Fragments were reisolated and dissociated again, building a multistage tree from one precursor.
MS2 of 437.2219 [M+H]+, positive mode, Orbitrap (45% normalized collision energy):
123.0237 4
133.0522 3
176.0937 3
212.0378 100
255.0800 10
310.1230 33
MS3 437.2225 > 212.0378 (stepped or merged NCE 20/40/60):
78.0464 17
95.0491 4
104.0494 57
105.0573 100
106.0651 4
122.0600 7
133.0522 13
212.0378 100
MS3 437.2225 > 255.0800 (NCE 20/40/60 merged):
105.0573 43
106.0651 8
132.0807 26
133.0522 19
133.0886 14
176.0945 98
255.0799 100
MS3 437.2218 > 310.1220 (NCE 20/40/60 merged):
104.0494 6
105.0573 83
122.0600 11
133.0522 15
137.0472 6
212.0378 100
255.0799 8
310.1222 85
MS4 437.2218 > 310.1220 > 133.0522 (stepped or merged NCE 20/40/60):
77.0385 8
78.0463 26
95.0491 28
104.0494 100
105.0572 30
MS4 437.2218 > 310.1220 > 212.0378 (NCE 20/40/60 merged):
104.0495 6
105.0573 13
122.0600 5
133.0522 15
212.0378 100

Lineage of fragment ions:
C21H33N4O4S+ -(C12H23N3O)-> C9H10NO3S+
C21H33N4O4S+ -(C10H18N2O)-> C11H15N2O3S+
C21H33N4O4S+ -(C7H13NO)-> C14H20N3O3S+ -(C6H13N2O2S)-> C8H7NO+
C21H33N4O4S+ -(C7H13NO)-> C14H20N3O3S+ -(C5H10N2)-> C9H10NO3S+
What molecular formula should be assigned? C21H32N4O4S
Structural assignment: Cc1ccc(C(=O)N2CCN(CC(=O)N3CCCCCC3)CC2)cc1NS(C)(=O)=O
